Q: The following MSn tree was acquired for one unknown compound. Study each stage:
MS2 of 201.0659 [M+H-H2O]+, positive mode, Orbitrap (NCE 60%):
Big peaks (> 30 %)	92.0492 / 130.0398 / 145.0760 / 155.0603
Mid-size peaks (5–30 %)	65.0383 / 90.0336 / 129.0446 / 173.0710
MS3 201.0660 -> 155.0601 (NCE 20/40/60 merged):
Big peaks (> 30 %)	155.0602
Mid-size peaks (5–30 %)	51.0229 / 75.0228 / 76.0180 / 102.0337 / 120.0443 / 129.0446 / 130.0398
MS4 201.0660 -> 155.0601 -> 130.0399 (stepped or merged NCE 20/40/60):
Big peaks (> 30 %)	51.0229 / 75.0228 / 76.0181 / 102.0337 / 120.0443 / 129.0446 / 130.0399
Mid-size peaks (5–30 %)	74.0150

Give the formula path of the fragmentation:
C11H9N2O2+ -(CH2O2)-> C10H7N2+
Best-fit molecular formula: C11H10N2O3. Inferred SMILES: n1c(CCC(=O)O)c(=O)[nH]c2ccccc12.
